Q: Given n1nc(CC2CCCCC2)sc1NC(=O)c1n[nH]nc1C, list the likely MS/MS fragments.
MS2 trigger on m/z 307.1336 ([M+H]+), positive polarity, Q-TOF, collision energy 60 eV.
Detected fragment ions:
strong (>30%): 110.035 [C4H4N3O+] 101.017 [C3H5N2S+] 83.086 [C6H11+] 81.071 [C6H9+]
medium (5-30%): 183.096 [C9H15N2S+] 128.029 [C4H6N3S+] 122.096 116.029 [C3H6N3S+] 108.081 94.066 83.991 [C3H2NS+] 80.050 79.054 77.040 74.007 69.046
CCS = 177.7
